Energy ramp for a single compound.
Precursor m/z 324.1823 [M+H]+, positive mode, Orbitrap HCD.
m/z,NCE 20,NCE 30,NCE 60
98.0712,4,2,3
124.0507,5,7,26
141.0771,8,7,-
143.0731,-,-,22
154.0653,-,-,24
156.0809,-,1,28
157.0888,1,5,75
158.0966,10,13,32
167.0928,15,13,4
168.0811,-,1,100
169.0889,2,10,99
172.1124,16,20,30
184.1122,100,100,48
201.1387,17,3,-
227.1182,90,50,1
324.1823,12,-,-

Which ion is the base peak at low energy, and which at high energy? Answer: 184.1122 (C13H14N+) and 168.0811 (C12H10N+), respectively.
Formula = C18H21N5O
Smiles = CC1=Nc2ccccc2C12CCN(C(=O)Nc1cnn(C)c1)CC2
